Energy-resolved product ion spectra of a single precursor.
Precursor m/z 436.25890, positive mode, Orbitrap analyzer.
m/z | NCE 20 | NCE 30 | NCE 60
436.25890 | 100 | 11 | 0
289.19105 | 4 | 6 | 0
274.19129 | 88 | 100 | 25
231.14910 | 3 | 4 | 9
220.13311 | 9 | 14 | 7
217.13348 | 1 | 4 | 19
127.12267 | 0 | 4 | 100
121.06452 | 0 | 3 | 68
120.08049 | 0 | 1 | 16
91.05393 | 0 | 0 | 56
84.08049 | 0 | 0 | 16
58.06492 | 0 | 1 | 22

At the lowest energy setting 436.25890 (C26H34N3O3+) is the base peak; at the highest, 127.12267 (C7H15N2+) is.
Adduct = [M+H]+
Fragments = 274.19129 C16H24N3O+; 220.13311 C13H18NO2+; 217.13348 C13H17N2O+; 127.12267 C7H15N2+; 121.06452 C8H9O+; 120.08049 C8H10N+; 91.05393 C7H7+; 84.08049 C5H10N+
Formula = C26H33N3O3
Smiles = COc1ccccc1CCC(=O)N1CCCN(C2CCN(Cc3ccccc3)C2=O)CC1
Name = 1-BENZYL-3-{4-[3-(2-METHOXYPHENYL)PROPANOYL]-1,4-DIAZEPAN-1-YL}PYRROLIDIN-2-ONE
